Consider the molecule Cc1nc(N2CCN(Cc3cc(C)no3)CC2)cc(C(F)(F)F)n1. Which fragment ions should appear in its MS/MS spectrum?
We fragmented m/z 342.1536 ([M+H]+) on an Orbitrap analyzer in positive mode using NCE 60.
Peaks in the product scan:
68.0491: 0.20
82.0648: 0.13
96.0440: 0.53
161.0319: 0.15
191.0662: 0.17
204.0742: 1.00
214.0644: 0.21
230.0899: 0.88
